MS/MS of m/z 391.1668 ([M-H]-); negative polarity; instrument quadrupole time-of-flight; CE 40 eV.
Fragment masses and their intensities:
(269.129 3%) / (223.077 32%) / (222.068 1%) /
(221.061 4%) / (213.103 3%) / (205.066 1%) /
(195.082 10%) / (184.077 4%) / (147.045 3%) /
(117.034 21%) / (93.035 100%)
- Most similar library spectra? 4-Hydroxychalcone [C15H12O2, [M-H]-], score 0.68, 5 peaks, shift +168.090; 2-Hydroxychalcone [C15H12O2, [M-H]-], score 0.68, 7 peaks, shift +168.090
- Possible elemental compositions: C18H27F3N2O2S (-1.2 ppm), C23H24N2O4 (+1.2 ppm), C10H24ClF3N10O (-8.8 ppm); 110 CHNOPSFCl formulas within 10 ppm
- Candidate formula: C23H24N2O4
- How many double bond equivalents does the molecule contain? 13
- functional_groups: amide, benzene ring, pyrrolidine, furan
- Molecular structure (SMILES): CCC(=O)N1CCC(NC(=O)c2oc3ccccc3c2COc2ccccc2)C1
